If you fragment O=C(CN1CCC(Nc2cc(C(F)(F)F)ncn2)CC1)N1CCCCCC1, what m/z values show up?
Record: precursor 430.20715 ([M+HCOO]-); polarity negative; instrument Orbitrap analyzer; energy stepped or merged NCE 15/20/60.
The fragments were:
strong (>30%): 257.10083 384.20141
medium (5-30%): 44.99768 162.02753
weak (<5%): 188.04318 214.05879
